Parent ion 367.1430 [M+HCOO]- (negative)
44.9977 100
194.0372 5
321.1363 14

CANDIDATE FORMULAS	C17H23ClN2O2 (0.0 ppm), C14H26O6S (-0.7 ppm), C13H21F3N4S (+2.8 ppm), C10H20ClFN8O (+4.8 ppm); 19 CHNOPSFCl formulas within 5 ppm
FORMULA	C17H23ClN2O2
FRAGMENTS	321.1363 C17H22ClN2O2-; 194.0372 C10H9ClNO-
SMILES	C1CC2C(CO)CC1N2C(=O)NC(CC)c1ccc(Cl)cc1
INSTRUMENT	Orbitrap ID-X
COLLISION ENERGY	NCE 20%
